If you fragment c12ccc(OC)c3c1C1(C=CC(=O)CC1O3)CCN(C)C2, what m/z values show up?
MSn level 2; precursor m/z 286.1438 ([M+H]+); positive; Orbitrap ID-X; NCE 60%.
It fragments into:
58.065:501[C3H8N+] 128.062:193[C10H8+] 141.070:240[C11H9+] 158.073:999[C11H10O+] 159.081:304[C11H11O+] 169.065:189[C12H9O+] 173.096:342[C12H13O+] 179.086:297[C14H11+] 182.073:330[C13H10O+] 186.068:310[C12H10O2+] 197.096:188[C14H13O+] 201.091:817[C13H13O2+]
